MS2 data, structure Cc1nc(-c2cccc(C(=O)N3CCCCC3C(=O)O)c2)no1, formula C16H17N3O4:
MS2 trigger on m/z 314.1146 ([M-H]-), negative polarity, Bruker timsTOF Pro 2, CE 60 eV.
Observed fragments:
# peak_mz, Rel. Int.
83.0241, 234
116.0378, 111
130.0537, 180
159.0564, 324
170.0364, 114
197.0722, 82
199.0880, 103
226.0988, 999
